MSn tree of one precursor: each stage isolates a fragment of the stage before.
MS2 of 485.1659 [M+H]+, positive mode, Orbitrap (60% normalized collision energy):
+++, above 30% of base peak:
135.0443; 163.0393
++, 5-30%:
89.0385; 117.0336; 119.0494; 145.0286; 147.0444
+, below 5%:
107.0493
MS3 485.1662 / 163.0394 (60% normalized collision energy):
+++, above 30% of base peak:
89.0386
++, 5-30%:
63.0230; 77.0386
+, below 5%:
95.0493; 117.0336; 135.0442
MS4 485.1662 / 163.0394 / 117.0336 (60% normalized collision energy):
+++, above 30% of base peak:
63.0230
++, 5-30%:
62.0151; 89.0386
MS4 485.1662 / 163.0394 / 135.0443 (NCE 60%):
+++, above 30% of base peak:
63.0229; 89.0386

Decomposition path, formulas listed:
C22H29O12+, minus C13H22O9 gives C9H7O3+, minus CH2O2 gives C8H5O+
C22H29O12+, minus C13H22O9 gives C9H7O3+, minus CO gives C8H7O2+
Formula: C22H28O12
Smiles: c1(O)cc(C=CC(=O)OCC2OC(OCC(C)C3(O)COC(=O)C3)C(O)C(O)C2O)ccc1O
